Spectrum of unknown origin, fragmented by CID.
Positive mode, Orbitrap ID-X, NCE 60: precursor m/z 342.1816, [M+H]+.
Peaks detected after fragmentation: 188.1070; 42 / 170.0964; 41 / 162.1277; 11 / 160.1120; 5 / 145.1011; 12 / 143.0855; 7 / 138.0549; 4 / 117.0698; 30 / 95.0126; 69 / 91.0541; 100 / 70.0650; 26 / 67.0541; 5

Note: [M+H]+ assumed; M = 342.1816 - 1.0073 = 341.1743 Da.
Candidates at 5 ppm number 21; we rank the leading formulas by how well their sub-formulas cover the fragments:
C19H23N3O3 +1.1 ppm, 100%
C13H24N7O2P +4.1 ppm, 100%
C16H24FN3O4 -2.2 ppm, 88%
Rather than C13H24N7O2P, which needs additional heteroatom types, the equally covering C19H23N3O3 is selected (+1.1 ppm, RDBE 10).
What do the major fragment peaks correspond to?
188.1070 C12H14NO+, loss of C7H10N2O2
170.0964 C12H12N+, loss of C7H12N2O3
145.1011 C11H13+, loss of C8H11N3O3
117.0698 C9H9+, loss of C10H15N3O3
95.0126 C5H3O2+, loss of C14H21N3O
91.0541 C7H7+, loss of C12H17N3O3; benzyl/tropylium
70.0650 C4H8N+, loss of C15H16N2O3; pyrrolinium (proline/pyrrolidine immonium)
Which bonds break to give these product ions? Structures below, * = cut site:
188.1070 *C(=O)N1CCCC1Cc1ccccc1
145.1011 *CCCC(*)Cc1ccccc1
117.0698 *CC(*)Cc1ccccc1
95.0126 *C(=O)c1ccco1
Pretty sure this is 2-benzyl-N-{2-[(furan-2-yl)formamido]ethyl}pyrrolidine-1-carboxamide, C19H23N3O3, SMILES O=C(NCCNC(=O)N1CCCC1Cc1ccccc1)c1ccco1.
